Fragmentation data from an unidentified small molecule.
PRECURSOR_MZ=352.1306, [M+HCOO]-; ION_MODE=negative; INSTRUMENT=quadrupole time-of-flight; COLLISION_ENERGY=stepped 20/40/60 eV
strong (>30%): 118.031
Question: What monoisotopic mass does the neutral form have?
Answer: 307.1321
Question: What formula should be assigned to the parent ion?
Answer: C19H18N3O4-
Question: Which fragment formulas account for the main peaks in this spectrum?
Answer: 118.031 C7H4NO-
Question: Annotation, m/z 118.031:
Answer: C7H4NO-
Question: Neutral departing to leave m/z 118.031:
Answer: C12H14N2O3
Question: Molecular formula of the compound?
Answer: C18H17N3O2
Question: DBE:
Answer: 12
Question: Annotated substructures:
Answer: alcohol; nitrile; benzene ring; imidazole
Question: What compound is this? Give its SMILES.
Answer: Cc1nc2ccccc2n1CC(O)COc1ccc(C#N)cc1
